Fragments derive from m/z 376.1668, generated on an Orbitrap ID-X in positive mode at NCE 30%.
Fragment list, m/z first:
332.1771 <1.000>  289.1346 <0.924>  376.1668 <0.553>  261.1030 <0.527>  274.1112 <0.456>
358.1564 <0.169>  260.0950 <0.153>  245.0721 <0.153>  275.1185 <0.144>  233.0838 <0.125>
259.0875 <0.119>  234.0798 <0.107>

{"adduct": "[M+H]+", "neutral_mass": "375.1594", "candidate_formulas": "C19H22FN3O4 (+0.2 ppm), C21H26ClNO3 (-1.6 ppm), C14H31ClFN3OS2 (+3.8 ppm); 43 CHNOPSFCl formulas within 5 ppm", "formula": "C19H22FN3O4", "rdbe": "10", "class": "Quinoline carboxylic acids", "name": "Gatifloxacin", "smiles": "Fc1cc2c(=O)c(C(=O)O)cn(C3CC3)c2c(OC)c1N1CCNC(C)C1"}
